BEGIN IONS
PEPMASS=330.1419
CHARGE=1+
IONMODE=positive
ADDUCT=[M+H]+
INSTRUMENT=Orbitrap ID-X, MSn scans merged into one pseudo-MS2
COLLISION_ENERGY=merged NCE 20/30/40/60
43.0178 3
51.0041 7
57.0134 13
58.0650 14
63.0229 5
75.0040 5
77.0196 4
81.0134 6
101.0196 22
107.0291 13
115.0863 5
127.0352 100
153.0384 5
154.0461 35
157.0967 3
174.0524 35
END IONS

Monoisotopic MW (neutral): 329.1351. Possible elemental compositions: C13H15N9O2 (-0.8 ppm), C10H19ClF3N7 (+1.1 ppm), C15H18F3N3O2 (-1.5 ppm), C16H22F2NO2P (-3.0 ppm), C8H15F4N9O (+3.2 ppm); 26 CHNOPSFCl formulas within 5 ppm. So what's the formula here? C15H18F3N3O2. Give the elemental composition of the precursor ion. C15H19F3N3O2+. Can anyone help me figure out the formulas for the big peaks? 174.0524 C8H7F3N+, 157.0967 C7H13N2O2+, 154.0461 C8H6F2N+, 153.0384 C8H5F2N+, 127.0352 C7H5F2+, 115.0863 C5H11N2O+, 107.0291 C7H4F+, 58.0650 C3H8N+. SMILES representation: NC(CC(=O)NCC(=O)NC1CC1)Cc1cc(F)c(F)cc1F.
